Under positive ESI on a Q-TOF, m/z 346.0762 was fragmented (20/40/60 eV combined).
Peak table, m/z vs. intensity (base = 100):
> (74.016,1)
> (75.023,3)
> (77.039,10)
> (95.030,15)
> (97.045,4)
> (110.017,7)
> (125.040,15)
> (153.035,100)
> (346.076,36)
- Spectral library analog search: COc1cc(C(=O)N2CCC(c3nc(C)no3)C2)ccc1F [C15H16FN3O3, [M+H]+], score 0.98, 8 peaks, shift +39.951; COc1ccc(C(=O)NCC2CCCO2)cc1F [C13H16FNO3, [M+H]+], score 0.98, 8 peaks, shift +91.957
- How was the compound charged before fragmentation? [M+H]+
- Determine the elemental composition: C17H13ClFN3O2
- What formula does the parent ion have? C17H14ClFN3O2+
- Diagnostic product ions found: 77.039 = phenyl
- Annotated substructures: amide, methoxy, benzene ring, pyrazole, aryl fluoride, aryl chloride
- Report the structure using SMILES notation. COc1ccc(C(=O)Nc2cnn(-c3ccccc3Cl)c2)cc1F
